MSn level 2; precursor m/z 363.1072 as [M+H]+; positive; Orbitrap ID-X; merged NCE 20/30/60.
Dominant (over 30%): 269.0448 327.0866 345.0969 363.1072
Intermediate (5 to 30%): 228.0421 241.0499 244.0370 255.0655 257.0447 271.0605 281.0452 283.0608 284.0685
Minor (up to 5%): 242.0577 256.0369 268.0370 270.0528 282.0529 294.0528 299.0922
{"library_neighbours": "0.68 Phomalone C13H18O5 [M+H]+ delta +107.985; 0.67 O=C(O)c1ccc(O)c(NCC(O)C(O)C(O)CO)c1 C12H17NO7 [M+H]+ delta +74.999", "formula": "C18H18O8", "fragments": "345.0969 C18H17O7+, 327.0866 C18H15O6+, 269.0448 C15H9O5+", "rdbe": "10", "np_class": "Polyketides > Xanthones", "smiles": "COc1cc(O)c(C(CO)C(O)CO)c2oc3cccc(O)c3c(=O)c12", "name": "Secosterigmatocystin", "reported_from": "Bipolaris sorokiniana, Aspergillus nidulans"}
